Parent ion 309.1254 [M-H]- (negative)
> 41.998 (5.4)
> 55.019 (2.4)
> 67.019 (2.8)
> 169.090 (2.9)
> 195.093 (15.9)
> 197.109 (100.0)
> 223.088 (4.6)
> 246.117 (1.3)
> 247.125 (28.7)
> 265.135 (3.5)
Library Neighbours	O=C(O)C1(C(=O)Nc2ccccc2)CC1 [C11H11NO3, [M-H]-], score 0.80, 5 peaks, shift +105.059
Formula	C18H18N2O3
Fragments	265.135 C17H17N2O-, 247.125 C17H15N2-, 223.088 C14H11N2O-, 197.109 C13H13N2-, 195.093 C13H11N2-, 41.998 CNO-
Groups	carboxylic acid; amide; benzene ring; pyridine
Smiles	Cc1ccc(Cc2ccccn2)cc1NC(=O)C1(C(=O)O)CC1
Instrument	Orbitrap ID-X
Collision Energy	NCE 60
